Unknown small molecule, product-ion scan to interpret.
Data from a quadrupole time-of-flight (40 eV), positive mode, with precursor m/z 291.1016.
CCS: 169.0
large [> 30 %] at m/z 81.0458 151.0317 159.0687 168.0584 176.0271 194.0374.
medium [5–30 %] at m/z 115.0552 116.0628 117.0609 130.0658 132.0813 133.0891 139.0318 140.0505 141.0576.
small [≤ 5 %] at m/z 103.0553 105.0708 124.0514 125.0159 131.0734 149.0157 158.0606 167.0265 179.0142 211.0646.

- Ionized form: [M+H]+
- What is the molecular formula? C14H15ClN4O
- Which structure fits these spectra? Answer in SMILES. n1[nH]ccc1CNC(=O)N1CCc2cc(Cl)ccc2C1
- Molecule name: 6-chloro-N-[(1H-pyrazol-3-yl)methyl]-1,2,3,4-tetrahydroisoquinoline-2-carboxamide
